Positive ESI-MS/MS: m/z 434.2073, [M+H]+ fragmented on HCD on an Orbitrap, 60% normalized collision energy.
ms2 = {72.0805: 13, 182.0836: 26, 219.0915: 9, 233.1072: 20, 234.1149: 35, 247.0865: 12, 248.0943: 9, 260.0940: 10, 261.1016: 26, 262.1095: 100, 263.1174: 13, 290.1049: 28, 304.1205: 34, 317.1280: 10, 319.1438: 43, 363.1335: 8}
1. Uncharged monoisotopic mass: 433.2002
2. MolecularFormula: C25H27N3O4
3. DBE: 14
4. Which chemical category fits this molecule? Camptothecins
5. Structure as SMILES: CCC1(O)C(=O)OCc2c1cc1n(c2=O)Cc2c-1nc1ccccc1c2CCNC(C)C
6. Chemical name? Belotecan
